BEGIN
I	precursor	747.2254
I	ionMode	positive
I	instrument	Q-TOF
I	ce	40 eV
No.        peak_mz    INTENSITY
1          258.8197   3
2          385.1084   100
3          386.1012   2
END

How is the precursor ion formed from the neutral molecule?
[2M+Na]+
Exact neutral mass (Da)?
362.1179
Elemental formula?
C20H15FN4O2
Ion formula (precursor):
C40H30F2N8NaO4+
